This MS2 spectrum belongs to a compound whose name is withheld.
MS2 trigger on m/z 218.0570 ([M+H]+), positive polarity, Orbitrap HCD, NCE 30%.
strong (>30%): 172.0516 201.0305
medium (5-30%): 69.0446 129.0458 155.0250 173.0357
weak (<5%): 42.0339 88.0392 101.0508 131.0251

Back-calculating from [M+H]+, 218.0570 - 1.0073 yields a neutral mass of 217.0497 Da.
Searched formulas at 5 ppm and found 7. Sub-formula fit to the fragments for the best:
C4H13Cl2N5O 0.0 ppm, 27%
C5H10F3N3OS +0.3 ppm, 44%
C7H8FN3O4 -0.7 ppm, 100%
C7H14ClF2NS -2.9 ppm, 27%
C8H12NO4P -3.1 ppm, 31%
With C7H8FN3O4, the peak at m/z 172.0516 becomes C6H7FN3O2+; with C5H10F3N3OS it stays unassigned.
On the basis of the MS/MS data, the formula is C7H8FN3O4 (-0.7 ppm; 5 rings and double bonds).
Observed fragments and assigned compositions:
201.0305 C7H6FN2O4+, loss of ammonia (H3N)
172.0516 C6H7FN3O2+, loss of formic acid (or H2O + CO) (CH2O2)
155.0250 C6H4FN2O2+, loss of CH5NO2
129.0458 C5H6FN2O+, loss of C2H3NO3
69.0446 C3H5N2+, loss of C4H4FNO4
Explained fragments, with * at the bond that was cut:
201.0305 *C(Cn1cc(F)c(=O)[nH]c1=O)C(=O)O
172.0516 *C(N)Cn1cc(F)c(=O)[nH]c1=O
155.0250 *C(*)Cn1cc(F)c(=O)[nH]c1=O
Taken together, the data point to (S)-(-)-5-fluorowillardiine (C7H8FN3O4; NC(Cn1cc(F)c(=O)[nH]c1=O)C(=O)O).
